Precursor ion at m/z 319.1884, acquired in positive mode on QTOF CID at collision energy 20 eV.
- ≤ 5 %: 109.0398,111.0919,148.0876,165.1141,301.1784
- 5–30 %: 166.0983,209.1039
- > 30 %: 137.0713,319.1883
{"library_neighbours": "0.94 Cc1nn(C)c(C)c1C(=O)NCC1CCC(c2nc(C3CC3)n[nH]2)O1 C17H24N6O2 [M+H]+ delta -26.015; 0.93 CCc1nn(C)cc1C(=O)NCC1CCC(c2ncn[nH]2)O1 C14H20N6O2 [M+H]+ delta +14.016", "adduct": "[M+H]+", "candidate_formulas": "C15H22N6O2 (+2.2 ppm), C12H26N6O2S (-8.4 ppm), C16H31O2PS (+9.1 ppm), C13H21F3N6 (+9.9 ppm); 26 CHNOPSFCl formulas within 10 ppm", "formula": "C15H22N6O2", "fragments": "209.1039 C9H13N4O2+, 166.0983 C8H12N3O+, 137.0713 C7H9N2O+", "groups": "amide, pyrazole", "smiles": "CCn1cc(C(=O)NCC2CCC(c3nc(C)n[nH]3)O2)c(C)n1"}
